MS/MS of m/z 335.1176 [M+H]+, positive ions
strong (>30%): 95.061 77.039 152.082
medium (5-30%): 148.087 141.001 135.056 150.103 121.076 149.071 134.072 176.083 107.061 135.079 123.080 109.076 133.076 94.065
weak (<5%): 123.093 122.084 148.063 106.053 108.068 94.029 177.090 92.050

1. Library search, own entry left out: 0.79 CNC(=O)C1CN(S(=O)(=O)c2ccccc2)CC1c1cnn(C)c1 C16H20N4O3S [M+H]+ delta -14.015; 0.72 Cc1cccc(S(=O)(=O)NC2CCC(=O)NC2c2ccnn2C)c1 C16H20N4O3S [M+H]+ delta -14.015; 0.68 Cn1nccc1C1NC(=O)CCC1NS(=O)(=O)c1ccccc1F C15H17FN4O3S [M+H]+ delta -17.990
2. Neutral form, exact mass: 334.1100
3. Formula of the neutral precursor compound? C15H18N4O3S
4. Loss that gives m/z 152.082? C8H9NO2S
5. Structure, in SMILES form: Cn1cc(C2CN(S(=O)(=O)c3ccccc3)CC2C(N)=O)cn1
6. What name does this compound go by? (3R,4S)-1-(benzenesulfonyl)-4-(1-methyl-1H-pyrazol-4-yl)pyrrolidine-3-carboxamide
7. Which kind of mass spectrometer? Bruker timsTOF Pro 2
8. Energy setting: 40 eV
9. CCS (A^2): 179.7
